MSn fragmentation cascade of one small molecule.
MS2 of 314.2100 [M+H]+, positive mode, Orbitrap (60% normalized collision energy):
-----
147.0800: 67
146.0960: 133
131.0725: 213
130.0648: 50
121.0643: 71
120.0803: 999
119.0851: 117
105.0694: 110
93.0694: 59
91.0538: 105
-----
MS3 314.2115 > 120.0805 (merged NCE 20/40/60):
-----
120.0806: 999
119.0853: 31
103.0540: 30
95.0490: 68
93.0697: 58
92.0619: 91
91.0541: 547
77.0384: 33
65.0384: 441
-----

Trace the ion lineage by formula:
C20H28NO2+ -(C12H18O2)-> C8H10N+
1. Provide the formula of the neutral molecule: C20H27NO2
2. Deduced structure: Cc1ccc(NCC(O)COc2cc(C)ccc2C(C)C)cc1
